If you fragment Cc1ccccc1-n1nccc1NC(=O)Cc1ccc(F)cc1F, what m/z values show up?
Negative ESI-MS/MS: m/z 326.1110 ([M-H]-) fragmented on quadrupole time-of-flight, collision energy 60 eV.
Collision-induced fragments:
strong [over 30%]:
107.0304 [C7H4F-], 127.0369 [C7H5F2-], 87.0239 [C7H3-], 149.0285 [C8H4FNO-], 158.0419
medium [5 to 30%]:
130.0666, 150.0362 [C8H5FNO-], 129.0591, 134.0410 [C8H5FN-], 223.0686, 153.0167 [C8H3F2O-], 148.0448, 186.0368, 130.0307 [C8H4NO-]
weak [up to 5%]:
235.0676, 249.0825, 116.0498, 234.0727, 259.0681, 162.0355
CCS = 172.1
